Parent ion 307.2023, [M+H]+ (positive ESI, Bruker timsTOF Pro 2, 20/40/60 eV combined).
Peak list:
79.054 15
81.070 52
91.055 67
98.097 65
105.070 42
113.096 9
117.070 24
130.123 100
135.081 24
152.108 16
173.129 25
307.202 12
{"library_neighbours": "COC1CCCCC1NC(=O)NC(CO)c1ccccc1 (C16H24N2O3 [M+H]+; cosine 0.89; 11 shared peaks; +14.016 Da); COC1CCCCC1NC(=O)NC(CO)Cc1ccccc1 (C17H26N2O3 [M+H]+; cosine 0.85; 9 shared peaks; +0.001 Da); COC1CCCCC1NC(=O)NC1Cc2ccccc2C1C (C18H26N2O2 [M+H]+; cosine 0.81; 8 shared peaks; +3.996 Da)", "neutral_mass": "306.1943", "candidate_formulas": "C10H26N8OS (0.0 ppm), C17H26N2O3 (+2.2 ppm), C15H28F2N2S (+2.9 ppm); 14 CHNOPSFCl formulas within 10 ppm", "formula": "C17H26N2O3", "smiles": "COC1CCCCC1NC(=O)NC(CCO)c1ccccc1"}
